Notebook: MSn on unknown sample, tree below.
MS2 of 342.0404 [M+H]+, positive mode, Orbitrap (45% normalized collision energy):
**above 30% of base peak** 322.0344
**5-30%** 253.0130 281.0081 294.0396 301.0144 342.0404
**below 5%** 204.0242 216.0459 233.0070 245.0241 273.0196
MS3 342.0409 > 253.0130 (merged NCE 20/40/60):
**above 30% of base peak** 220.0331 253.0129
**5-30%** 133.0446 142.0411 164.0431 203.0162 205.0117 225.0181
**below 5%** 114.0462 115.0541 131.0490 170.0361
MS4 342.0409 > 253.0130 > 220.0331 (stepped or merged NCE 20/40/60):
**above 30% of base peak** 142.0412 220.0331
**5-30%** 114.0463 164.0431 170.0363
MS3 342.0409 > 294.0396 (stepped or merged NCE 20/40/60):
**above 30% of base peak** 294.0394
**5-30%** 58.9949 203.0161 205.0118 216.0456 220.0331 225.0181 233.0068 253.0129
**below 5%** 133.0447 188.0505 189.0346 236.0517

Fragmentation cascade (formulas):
C15H11F3NO3S+ -(CHFO)-> C14H10F2NO2S+
Which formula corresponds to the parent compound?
C15H10F3NO3S
Structure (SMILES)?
Cc1nc(-c2c(C(F)(F)F)oc3cc(O)cc(C)c3c2=O)cs1
